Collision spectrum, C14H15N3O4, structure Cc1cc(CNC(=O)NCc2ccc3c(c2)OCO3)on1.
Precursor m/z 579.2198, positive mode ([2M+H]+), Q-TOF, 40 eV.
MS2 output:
dominant: 135.0445 [C8H7O2+], 139.0500 [C6H7N2O2+]. intermediate: 139.0538, 113.0702 [C5H9N2O+], 168.0810, 168.0770 [C7H10N3O2+], 192.0418. minor: 140.0623.
